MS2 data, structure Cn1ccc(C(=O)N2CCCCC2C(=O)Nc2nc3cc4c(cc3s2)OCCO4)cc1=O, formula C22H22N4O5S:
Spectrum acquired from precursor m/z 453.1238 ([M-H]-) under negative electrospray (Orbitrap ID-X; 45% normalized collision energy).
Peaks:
'57.9753': 0.040; '150.9967': 0.160; '177.0124': 0.157; '177.9838': 0.068; '178.9916': 1.000; '205.9787': 0.134; '207.0229': 0.859; '425.0931': 0.227
